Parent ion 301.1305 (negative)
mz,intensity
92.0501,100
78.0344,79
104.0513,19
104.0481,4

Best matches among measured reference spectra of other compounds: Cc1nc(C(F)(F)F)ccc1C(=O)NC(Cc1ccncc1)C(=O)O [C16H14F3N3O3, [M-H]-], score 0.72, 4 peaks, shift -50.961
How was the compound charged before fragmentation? [M-H]-
Possible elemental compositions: C11H23FO8 (+0.3 ppm), C15H18N4O3 (-0.4 ppm), C13H17F3N4O (+7.7 ppm); 33 CHNOPSFCl formulas within 10 ppm
What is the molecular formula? C15H18N4O3
Assign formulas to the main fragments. 104.0513 C7H6N-; 92.0501 C6H6N-; 78.0344 C5H4N-
Product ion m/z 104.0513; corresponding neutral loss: C8H11N3O3
Candidate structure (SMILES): C(C)(C)n1cc(C(=O)NC(Cc2ccncc2)C(=O)O)cn1
Which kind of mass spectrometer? Bruker timsTOF Pro 2
Which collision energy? 60 eV
CCS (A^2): 178.2
